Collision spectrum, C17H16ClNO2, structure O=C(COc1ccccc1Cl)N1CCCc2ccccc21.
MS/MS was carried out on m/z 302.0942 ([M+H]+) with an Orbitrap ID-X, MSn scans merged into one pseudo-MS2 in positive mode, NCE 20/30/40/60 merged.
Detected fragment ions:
65.038 : 16 C5H5+; 91.054 : 35 C7H7+; 117.057 : 18 C8H7N+; 118.065 : 43 C8H8N+; 132.081 : 41 C9H10N+; 133.052 : 16 C8H7NO+; 133.089 : 37 C9H11N+; 146.060 : 27 C9H8NO+; 146.096 : 14 C10H12N+; 174.091 : 100 C11H12NO+; 302.095 : 16 C17H17ClNO2+
